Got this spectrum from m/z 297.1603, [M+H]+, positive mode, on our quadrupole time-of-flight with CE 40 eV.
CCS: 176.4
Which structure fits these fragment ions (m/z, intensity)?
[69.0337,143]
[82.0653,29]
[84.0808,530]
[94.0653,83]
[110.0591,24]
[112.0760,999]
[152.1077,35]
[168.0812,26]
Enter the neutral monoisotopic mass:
296.1525
State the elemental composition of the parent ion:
C18H21N2O2+
Which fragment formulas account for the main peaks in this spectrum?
152.1077 C9H14NO+, 112.0760 C6H10NO+, 94.0653 C6H8N+, 84.0808 C5H10N+, 69.0337 C4H5O+
Which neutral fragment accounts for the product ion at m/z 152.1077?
C9H7NO
Elemental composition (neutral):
C18H20N2O2
Structural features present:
amide, benzene ring, piperidine, alkyne
Suggested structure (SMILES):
c1cc(C#C)cc(NC(=O)C2CCN(C(=O)C3CC3)CC2)c1
